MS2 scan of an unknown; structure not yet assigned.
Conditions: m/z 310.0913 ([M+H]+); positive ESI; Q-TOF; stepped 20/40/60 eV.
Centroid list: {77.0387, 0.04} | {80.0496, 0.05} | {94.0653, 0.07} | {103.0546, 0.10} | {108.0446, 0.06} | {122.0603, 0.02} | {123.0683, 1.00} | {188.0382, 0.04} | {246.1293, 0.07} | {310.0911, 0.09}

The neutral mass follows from [M+H]+ as 310.0913 - 1.0073 = 309.0840 Da.
Elemental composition C15H16FNO3S (+1.7 ppm, RDBE 8), picked from 46 formulas within 10 ppm.
Product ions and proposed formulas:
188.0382 C7H10NO3S+, loss of C8H7F
123.0683 C7H9NO+, loss of C8H8FO2S
108.0446 C6H6NO+, loss of C9H11FO2S
103.0546 C8H7+, loss of C7H10FNO3S
94.0653 C6H8N+, loss of C9H9FO3S
80.0496 C5H6N+, loss of C10H11FO3S
77.0387 C6H5+, loss of C9H12FNO3S; phenyl
Compound: CC(c1ccccc1F)S(=O)(=O)Cc1ccn(C)c(=O)c1; Formula: C15H16FNO3S
